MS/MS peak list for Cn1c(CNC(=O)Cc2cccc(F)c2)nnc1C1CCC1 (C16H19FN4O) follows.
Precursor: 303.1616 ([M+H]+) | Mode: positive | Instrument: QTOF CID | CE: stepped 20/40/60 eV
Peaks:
```text
303.1627 [100] "C16H20FN4O+"
275.1316 [32] "C14H16FN4O+"
122.0720 [25]
110.0721 [21]
167.1302 [18]
139.0985 [13]
109.0456 [12] "C7H6F+"
150.1035 [9]
138.1036 [2]
```
